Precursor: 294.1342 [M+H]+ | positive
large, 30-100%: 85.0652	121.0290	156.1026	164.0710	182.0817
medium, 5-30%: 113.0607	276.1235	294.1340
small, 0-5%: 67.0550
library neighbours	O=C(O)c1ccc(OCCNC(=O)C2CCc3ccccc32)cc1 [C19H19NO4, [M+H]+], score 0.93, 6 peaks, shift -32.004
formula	C15H19NO5
precursor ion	C15H20NO5+
fragments	182.0817 C9H12NO3+; 156.1026 C8H14NO2+; 121.0290 C7H5O2+
smiles	O=C(O)c1ccc(OCCNC(=O)C2CCOCC2)cc1
instrument	Bruker timsTOF Pro 2
collision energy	20 eV
ccs	173.5
